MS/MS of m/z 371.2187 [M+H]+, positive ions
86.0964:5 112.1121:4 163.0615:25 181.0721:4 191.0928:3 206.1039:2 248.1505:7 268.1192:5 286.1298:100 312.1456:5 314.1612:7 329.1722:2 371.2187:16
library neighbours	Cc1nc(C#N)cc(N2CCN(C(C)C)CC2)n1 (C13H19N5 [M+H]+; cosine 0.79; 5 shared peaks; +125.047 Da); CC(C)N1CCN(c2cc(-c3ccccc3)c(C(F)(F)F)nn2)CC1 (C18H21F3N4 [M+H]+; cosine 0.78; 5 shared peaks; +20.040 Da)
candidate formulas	C19H26N6O2 (-0.8 ppm), C16H35O7P (-1.7 ppm), C21H35ClOS (+4.6 ppm); 26 CHNOPSFCl formulas within 5 ppm
formula	C19H26N6O2
precursor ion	C19H27N6O2+
groups	amide, methoxy, tertiary amine, benzene ring, piperazine, pyrimidine
name	4-amino-N-(4-methoxyphenyl)-2-[4-(propan-2-yl)piperazin-1-yl]pyrimidine-5-carboxamide
smiles	c1(C(=O)Nc2ccc(OC)cc2)cnc(N2CCN(C(C)C)CC2)nc1N
instrument	Orbitrap ID-X
collision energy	NCE 30
